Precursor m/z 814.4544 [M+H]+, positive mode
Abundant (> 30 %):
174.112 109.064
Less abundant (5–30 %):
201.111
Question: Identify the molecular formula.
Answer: C41H67NO15
Question: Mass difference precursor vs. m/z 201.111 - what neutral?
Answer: C31H51NO11
Question: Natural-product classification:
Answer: Polyketides; Macrolides
Question: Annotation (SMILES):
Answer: O1C(OC2C(C)OC(OC3C(CC=O)CC(C)C(O)C=CC=CCC(C)OC(=O)CC(OC(=O)CC)C3OC)C(O)C2N(C)C)CC(C)(O)C(OC(=O)CC)C1C
Question: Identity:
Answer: Midecamycin
Question: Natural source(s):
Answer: Streptomyces mycarofaciens, Streptomyces fradiae
Question: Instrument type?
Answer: Orbitrap ID-X
Question: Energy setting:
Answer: NCE 20
